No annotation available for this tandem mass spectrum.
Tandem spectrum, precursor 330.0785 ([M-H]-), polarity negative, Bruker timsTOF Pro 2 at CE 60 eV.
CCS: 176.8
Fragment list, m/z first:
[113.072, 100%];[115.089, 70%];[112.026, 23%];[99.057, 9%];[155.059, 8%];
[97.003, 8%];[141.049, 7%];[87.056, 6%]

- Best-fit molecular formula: C14H19Cl2N3O2
- Canonical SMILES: CC(NC(=O)N(CC)CC(=O)NC)c1ccc(Cl)c(Cl)c1
